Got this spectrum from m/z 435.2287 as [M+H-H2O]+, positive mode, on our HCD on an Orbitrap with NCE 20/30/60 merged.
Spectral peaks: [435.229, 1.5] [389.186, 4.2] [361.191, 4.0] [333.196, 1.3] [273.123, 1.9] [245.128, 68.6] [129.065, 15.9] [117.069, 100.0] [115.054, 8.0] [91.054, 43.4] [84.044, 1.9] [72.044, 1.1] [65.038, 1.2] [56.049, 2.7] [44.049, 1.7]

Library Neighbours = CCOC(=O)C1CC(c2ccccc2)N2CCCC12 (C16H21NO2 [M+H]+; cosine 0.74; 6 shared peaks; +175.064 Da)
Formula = C26H32N2O5
Fragments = 245.128 C14H17N2O2+; 117.069 C9H9+; 91.054 C7H7+
Class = Peptoid-peptide hybrids
Name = Delapril
Smiles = CCOC(=O)C(CCc1ccccc1)NC(C)C(=O)N(CC(=O)O)C1Cc2ccccc2C1
